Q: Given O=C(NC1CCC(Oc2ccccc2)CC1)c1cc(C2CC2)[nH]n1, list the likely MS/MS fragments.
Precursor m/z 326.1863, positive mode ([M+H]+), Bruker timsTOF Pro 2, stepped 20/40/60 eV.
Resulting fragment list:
326.1868 <14> [C19H24N3O2+] 232.1448 <5> [C13H18N3O+] 152.0827 <39> [C7H10N3O+] 135.0561 <100> [C7H7N2O+] 107.0498 <4> [C7H7O+] 81.0701 <25> [C6H9+] 79.0546 <10> [C6H7+] 77.0389 <18> [C6H5+]
